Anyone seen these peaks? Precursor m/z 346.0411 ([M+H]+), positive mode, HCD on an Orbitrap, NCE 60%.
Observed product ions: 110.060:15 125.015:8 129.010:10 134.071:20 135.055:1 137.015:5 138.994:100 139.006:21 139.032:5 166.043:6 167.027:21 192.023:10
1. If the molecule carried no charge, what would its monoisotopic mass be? 345.0339
2. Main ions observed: 192.023 C8H6N3OS+; 138.994 C7H4ClO+; 134.071 C7H8N3+
3. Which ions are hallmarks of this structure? 125.015 = chlorobenzyl
4. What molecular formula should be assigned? C16H12ClN3O2S
5. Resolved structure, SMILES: Cc1ccn2c(=O)nc(SCC(=O)c3ccc(Cl)cc3)nc2c1
